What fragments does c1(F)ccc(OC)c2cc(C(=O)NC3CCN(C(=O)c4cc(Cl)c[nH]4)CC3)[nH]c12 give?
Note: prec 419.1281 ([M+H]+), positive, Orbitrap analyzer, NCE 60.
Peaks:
m/z	42.0340	55.0543	56.0496	67.0542	82.0651	84.0808	101.1074	127.0866	127.9899	137.0398	151.0429	164.0508	166.0666	179.0380	182.0615	192.0457
intensity	3	20	29	6	4	100	21	7	15	30	6	68	4	18	11	86
label	C2H4N+	C4H7+	C3H6N+	C5H7+	C5H8N+	C5H10N+	C5H13N2+	C6H11N2O+	C5H3ClNO+	-	-	C9H7FNO+	C9H9FNO+	-	-	C10H7FNO2+
